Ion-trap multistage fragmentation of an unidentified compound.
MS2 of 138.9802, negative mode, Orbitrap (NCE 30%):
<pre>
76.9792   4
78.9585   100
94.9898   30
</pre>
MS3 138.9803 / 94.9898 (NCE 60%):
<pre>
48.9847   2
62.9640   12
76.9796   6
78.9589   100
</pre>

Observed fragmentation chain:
C2H4O5P-, minus CO2 gives CH4O3P-
1. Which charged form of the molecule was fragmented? [M-H]-
2. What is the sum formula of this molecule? C2H5O5P
3. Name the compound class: Organic phosphonic acids
4. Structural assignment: O=C(O)CP(=O)(O)O
5. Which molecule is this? Phosphonoacetic acid
